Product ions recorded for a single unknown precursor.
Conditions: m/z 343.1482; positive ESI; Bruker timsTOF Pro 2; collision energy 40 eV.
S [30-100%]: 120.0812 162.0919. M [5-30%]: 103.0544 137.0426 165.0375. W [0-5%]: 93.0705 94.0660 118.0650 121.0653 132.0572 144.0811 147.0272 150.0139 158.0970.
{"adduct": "[M+H]+", "formula": "C19H22N2O2S", "smiles": "CC(=O)Nc1cccc(C(C)NC(=O)C2CC2c2ccc(C)s2)c1"}
